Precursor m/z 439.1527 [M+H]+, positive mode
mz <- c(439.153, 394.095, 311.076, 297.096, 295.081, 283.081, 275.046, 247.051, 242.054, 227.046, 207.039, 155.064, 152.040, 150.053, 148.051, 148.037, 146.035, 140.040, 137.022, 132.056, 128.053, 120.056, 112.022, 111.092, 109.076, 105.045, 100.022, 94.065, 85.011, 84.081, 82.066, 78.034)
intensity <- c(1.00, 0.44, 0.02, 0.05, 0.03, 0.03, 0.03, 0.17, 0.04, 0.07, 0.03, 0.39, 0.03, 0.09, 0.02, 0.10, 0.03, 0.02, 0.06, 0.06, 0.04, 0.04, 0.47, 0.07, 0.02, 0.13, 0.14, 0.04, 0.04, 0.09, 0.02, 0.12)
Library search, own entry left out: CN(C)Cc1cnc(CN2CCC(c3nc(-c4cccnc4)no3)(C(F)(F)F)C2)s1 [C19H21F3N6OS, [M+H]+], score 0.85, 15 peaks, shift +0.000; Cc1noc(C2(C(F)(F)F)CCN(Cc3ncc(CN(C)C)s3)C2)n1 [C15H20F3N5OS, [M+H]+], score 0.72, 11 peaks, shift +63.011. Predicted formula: C19H21F3N6OS. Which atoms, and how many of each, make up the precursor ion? C19H22F3N6OS+. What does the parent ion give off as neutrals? C2H7N (dimethylamine or ethylamine) to 394.095. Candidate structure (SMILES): CN(C)Cc1cnc(CN2CCC(c3nc(-c4ccccn4)no3)(C(F)(F)F)C2)s1. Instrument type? Bruker timsTOF Pro 2. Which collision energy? stepped 20/40/60 eV. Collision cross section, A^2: 187.8.
